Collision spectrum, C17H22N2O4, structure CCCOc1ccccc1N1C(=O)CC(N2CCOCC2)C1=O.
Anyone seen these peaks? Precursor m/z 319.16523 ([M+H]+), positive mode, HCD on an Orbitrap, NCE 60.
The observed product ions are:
**tall (> 30 %)** 72.08032 [C4H10N+] 94.06469 [C6H8N+] 114.09090 [C6H12NO+] 136.03887 [C7H6NO2+] 140.07022 [C7H10NO2+] 215.03233
**medium (5–30 %)** 44.04922 [C2H6N+] 67.02866 [C3H3N2+] 67.05379 [C5H7+] 70.06470 [C4H8N+] 98.05959 [C5H8NO+] 110.05970 [C6H8NO+] 112.07536 [C6H10NO+] 122.02321 [C6H4NO2+] 125.01453 150.05396 [C8H8NO2+] 169.05381
